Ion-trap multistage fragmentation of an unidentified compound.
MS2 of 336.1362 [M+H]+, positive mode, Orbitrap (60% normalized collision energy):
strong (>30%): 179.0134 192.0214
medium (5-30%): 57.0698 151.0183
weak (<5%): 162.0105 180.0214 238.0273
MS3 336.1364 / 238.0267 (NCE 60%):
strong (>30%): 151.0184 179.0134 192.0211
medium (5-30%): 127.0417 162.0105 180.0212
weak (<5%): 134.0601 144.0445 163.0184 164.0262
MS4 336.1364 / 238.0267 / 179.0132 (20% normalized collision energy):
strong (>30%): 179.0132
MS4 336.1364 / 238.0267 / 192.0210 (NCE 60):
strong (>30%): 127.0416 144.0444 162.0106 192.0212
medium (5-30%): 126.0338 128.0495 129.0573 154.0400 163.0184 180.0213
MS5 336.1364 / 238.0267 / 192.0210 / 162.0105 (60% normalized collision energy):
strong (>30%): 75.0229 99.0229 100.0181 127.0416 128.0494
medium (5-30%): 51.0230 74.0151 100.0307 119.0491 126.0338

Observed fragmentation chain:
C18H23ClNO3+, minus C7H14 gives C11H9ClNO3+, minus C2H3O2 gives C9H6ClNO+
C18H23ClNO3+, minus C7H14 gives C11H9ClNO3+, minus CH2O2 gives C10H7ClNO+, minus CH2O gives C9H5ClN+
Formula	C18H22ClNO3
Name	Cloquintocet-mexyl
Smiles	CCCCCC(C)OC(=O)COc1ccc(Cl)c2cccnc12
